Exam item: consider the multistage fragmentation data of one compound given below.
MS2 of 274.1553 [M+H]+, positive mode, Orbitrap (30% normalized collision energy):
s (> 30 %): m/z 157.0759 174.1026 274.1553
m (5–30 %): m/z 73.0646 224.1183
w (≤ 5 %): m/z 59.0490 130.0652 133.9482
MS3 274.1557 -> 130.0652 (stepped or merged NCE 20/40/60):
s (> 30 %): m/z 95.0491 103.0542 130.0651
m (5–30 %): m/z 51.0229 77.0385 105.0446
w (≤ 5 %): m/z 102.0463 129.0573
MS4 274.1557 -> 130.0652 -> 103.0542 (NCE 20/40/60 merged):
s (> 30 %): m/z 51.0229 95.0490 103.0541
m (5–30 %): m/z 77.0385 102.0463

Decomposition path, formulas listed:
C15H20N3O2+ -(C6H12N2O2)-> C9H8N+ -(CHN)-> C8H7+
{"formula": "C15H19N3O2", "smiles": "COCC(C)C(=O)NCc1ccccc1-n1ccnc1"}
